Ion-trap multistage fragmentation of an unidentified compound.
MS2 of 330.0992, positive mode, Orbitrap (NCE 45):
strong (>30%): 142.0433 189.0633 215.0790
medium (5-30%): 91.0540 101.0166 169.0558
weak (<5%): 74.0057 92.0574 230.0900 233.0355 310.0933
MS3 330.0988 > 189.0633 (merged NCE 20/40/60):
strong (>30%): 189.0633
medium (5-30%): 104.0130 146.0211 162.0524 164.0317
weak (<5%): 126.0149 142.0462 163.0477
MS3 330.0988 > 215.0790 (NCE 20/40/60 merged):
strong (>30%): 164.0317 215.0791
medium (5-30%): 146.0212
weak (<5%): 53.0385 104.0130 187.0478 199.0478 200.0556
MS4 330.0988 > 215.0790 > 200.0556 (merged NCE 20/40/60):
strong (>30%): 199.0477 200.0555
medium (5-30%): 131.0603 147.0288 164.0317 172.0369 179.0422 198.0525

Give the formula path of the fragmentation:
C13H15F3N5S+ -(C5H7N3S)-> C8H8F3N2+
C13H15F3N5S+ -(C3H5N3S)-> C10H10F3N2+ -(CH3)-> C9H7F3N2+
What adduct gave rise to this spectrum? [M+H]+
Formula: C13H14F3N5S
What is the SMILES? Cc1nsc(N2CCN(c3ccc(C(F)(F)F)cn3)CC2)n1
